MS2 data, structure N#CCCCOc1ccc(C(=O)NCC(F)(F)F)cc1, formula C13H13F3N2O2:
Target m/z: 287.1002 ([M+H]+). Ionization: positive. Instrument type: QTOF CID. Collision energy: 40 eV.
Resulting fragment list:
68.0497 (42), 77.0390 (199), 93.0337 (223), 95.0496 (365), 106.0102 (711), 117.0699 (77), 121.0291 (999), 121.0651 (132), 126.0164 (96), 127.0547 (47), 188.0706 (129), 200.0518 (46)
CCS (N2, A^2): 162.5
